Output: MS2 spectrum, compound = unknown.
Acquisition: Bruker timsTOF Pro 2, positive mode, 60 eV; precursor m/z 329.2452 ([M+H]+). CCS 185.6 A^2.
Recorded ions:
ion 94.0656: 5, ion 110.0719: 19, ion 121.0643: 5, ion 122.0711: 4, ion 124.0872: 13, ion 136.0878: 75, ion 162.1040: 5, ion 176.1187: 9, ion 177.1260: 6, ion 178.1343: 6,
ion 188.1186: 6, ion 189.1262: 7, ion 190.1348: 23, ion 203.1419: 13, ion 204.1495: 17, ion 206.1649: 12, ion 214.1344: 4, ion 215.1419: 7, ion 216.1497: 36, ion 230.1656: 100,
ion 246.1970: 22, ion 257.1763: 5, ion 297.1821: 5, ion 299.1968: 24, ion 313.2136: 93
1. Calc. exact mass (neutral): 328.2375
2. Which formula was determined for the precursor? C18H29N6+
3. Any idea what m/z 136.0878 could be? C7H10N3+
4. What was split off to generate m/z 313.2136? CH4
5. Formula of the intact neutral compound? C18H28N6
6. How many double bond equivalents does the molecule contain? 8
7. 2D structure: CC(C)c1nc(N2CCC(c3nncn3C)C2)cc(C(C)(C)C)n1
